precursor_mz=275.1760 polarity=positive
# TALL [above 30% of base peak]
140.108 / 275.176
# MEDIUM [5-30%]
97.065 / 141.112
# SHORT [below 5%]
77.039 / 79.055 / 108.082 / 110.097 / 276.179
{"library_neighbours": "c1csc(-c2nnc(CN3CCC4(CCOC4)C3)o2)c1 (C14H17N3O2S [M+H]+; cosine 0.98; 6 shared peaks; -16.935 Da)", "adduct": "[M+H]+", "formula": "C16H22N2O2", "smiles": "Cc1cccc(NC(=O)CN2CCC3(CCOC3)C2)c1", "instrument": "Bruker timsTOF Pro 2", "collision_energy": "20/40/60 eV combined", "ccs": "171.8"}
